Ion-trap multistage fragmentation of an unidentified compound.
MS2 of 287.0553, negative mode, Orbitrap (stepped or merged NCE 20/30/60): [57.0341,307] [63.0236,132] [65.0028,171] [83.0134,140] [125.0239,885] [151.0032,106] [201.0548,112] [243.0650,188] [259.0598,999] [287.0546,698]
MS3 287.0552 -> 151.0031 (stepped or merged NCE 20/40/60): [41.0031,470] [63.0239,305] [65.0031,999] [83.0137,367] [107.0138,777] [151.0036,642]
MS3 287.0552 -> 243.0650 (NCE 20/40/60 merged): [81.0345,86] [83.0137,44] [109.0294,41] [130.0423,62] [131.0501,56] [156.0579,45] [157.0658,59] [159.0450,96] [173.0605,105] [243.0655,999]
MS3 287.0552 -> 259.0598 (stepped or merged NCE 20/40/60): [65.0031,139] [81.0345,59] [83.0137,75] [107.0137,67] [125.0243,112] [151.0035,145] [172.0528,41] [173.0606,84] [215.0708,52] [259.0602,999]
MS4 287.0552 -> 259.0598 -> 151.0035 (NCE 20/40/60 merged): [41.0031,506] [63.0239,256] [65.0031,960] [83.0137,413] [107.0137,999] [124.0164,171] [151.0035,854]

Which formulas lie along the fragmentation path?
C15H11O6- -(C8H8O2)-> C7H3O4-
C15H11O6- -(CO2)-> C14H11O4-
C15H11O6- -(CO)-> C14H11O5- -(C7H8O)-> C7H3O4-
Ion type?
[M-H]-
Molecular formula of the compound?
C15H12O6
Which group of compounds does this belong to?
Flavans
Title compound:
aromadendrin
Proposed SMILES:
O=C1c2c(O)cc(O)cc2OC(c2ccc(O)cc2)C1O
